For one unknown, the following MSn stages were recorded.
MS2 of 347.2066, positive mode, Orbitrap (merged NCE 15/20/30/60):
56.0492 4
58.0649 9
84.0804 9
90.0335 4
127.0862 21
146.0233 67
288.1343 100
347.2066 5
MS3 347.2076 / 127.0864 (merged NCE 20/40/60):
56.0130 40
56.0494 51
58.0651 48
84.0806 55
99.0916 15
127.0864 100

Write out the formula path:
C18H27N4O3+, minus C12H16N2O2 gives C6H11N2O+
adduct: [M+H]+
formula: C18H26N4O3
smiles: CC(=O)N1CCCN(C(=O)Nc2ccc(C(=O)NC(C)C)cc2)CC1
